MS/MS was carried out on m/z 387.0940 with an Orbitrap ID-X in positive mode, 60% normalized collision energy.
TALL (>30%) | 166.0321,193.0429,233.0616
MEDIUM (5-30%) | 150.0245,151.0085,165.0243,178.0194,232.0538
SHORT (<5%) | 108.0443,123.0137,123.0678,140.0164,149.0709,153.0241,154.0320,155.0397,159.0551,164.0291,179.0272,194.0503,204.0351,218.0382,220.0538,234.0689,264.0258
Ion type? [M+H]+. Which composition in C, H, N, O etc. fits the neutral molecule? C18H18N4O2S2. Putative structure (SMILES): COc1ccc2c(c1)SCC(NNC1=Nc3ccc(OC)cc3SC1)=N2.
